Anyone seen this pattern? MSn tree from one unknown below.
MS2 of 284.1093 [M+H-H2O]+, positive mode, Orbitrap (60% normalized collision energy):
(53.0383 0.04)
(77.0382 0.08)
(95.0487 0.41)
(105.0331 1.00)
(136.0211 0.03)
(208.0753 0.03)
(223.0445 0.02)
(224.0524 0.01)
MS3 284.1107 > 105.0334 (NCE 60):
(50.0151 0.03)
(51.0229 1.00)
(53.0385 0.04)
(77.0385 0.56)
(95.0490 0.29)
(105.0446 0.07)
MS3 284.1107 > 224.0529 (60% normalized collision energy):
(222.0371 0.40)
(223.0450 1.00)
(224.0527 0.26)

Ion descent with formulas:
C17H18NOS+ -(C10H13NS)-> C7H5O+
C17H18NOS+ -(C3H8O)-> C14H10NS+
Based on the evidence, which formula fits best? C17H19NO2S
Propose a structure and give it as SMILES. CC(C)n1cccc(C(O)CC(=O)c2ccccc2)c1=S
What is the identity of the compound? 3-hydroxy-3-(1-isopropyl-2-thioxo-1,2-dihydro-3-pyridinyl)-1-phenyl-1-propanone
